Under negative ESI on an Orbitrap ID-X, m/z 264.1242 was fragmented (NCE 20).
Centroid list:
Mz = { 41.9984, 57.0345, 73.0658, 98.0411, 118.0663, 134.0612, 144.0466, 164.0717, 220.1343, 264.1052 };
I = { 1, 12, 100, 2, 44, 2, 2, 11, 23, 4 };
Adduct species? [M-H]-. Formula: C14H19NO4. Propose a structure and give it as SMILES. CN(C(=O)OC(C)(C)C)C(C(=O)O)c1ccccc1. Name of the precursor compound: boc-d-n-me-phg-oh.
